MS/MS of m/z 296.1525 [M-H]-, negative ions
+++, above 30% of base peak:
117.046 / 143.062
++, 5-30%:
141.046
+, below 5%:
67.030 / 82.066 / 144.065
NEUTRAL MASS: 297.1590
FORMULA: C16H19N5O
RDBE: 10
SMILES: CC(NC(=O)c1ccnn1C(C)C)c1nc2ccccc2[nH]1
INSTRUMENT: Bruker timsTOF Pro 2
COLLISION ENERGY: 60 eV
CCS: 177.2
